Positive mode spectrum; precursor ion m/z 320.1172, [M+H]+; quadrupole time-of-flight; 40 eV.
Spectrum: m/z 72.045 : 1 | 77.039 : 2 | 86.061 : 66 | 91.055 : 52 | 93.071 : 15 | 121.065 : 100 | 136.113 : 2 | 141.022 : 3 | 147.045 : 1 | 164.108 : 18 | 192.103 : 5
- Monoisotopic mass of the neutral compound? 319.1088
- Determine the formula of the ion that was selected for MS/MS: C16H19ClN3O2+
- Assign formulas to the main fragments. 192.103 C11H14NO2+, 164.108 C10H14NO+, 121.065 C8H9O+, 93.071 C7H9+, 91.055 C7H7+, 86.061 C4H8NO+
- Ion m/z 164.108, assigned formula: C10H14NO+
- Lost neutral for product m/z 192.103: C5H5ClN2
- Diagnostic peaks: 91.055 = benzyl/tropylium
- What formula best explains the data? C16H18ClN3O2
- Rings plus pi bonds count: 9
- Anyone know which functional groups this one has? amide, aniline nitrogen, benzene ring, pyridine, aryl chloride
- SMILES: c1(CNc2cc(Cl)ccn2)ccccc1OCC(=O)N(C)C
